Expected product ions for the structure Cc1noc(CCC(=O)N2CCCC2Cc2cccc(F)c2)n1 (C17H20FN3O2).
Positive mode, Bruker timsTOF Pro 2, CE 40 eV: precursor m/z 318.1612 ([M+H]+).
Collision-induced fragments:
tall [over 30%]: 109.0453 [C7H6F+]	135.0611 [C9H8F+]	139.0507 [C6H7N2O2+]	163.0923 [C11H12F+]	180.1187 [C11H15FN+]
medium [5 to 30%]: 68.0502 [C4H6N+]	70.0659 [C4H8N+]	83.0262	111.0560
short [up to 5%]: 82.0293 [C4H4NO+]	97.0291	123.0613 [C8H8F+]
